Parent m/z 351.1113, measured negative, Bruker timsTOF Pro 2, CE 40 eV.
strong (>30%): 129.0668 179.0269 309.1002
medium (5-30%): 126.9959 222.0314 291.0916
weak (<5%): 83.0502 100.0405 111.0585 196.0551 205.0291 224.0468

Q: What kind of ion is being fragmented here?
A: [M-H]-
Q: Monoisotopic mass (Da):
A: 352.1190
Q: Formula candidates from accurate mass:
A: C17H21ClN2O4 (-1.2 ppm), C9H15F3N10S (+9.0 ppm), C10H15F3N8O3 (-9.5 ppm); 89 CHNOPSFCl formulas within 10 ppm
Q: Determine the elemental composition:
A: C17H21ClN2O4
Q: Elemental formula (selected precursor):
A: C17H20ClN2O4-
Q: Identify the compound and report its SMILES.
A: CC(=O)N1CC(O)CC1C(=O)NC1CCCOc2c(Cl)cccc21
Q: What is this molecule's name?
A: (2R,4R)-1-acetyl-N-(9-chloro-2,3,4,5-tetrahydro-1-benzoxepin-5-yl)-4-hydroxypyrrolidine-2-carboxamide
